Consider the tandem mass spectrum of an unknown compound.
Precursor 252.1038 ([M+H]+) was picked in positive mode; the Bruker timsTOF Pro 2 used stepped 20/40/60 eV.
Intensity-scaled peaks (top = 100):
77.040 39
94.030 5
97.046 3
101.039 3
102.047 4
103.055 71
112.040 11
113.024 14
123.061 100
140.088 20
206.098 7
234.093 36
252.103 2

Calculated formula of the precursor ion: C13H15FNO3+. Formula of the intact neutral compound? C13H14FNO3. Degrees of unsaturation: 7. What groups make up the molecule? carboxylic acid, amide, benzene ring, aryl fluoride. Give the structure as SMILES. O=C(O)C1CC1C(=O)NCCc1cccc(F)c1. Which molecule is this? 2-{[2-(3-fluorophenyl)ethyl]carbamoyl}cyclopropane-1-carboxylic acid.
